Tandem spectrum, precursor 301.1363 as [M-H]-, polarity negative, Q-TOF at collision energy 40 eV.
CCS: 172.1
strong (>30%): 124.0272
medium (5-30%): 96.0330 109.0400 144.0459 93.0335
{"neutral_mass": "302.1431", "precursor_ion": "C17H18FN2O2-", "fragments": "144.0459 C9H6NO-; 124.0272 C5H4N2O2-; 109.0400 C5H5N2O-; 96.0330 C4H4N2O-", "formula": "C17H19FN2O2", "rdbe": "9", "groups": "amide; benzene ring; aryl fluoride", "smiles": "O=C(Cc1ccon1)NC(c1ccccc1F)C1CCCC1"}
